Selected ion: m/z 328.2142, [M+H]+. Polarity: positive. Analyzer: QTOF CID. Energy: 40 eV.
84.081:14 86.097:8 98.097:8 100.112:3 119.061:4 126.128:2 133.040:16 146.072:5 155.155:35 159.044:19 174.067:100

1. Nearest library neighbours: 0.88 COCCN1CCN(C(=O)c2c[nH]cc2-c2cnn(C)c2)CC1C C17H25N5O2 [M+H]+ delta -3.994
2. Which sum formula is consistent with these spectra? C18H25N5O
3. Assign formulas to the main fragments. 174.067 C9H8N3O+, 159.044 C8H5N3O+, 155.155 C9H19N2+, 146.072 C8H8N3+, 133.040 C7H5N2O+, 98.097 C6H12N+, 86.097 C5H12N+, 84.081 C5H10N+
4. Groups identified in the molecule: amide; tertiary amine; pyrazole
5. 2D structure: CC1CN(C(=O)c2c[nH]cc2-c2cnn(C)c2)CCN(C2CC2)C1
